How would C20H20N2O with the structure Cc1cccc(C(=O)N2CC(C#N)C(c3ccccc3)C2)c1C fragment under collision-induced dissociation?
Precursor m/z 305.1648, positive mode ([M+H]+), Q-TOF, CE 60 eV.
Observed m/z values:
Big peaks, >30%: 105.070, 128.063, 115.055, 127.055
Mid-size peaks, 5-30%: 79.055, 77.039, 103.055, 133.065
Collision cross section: 176.6
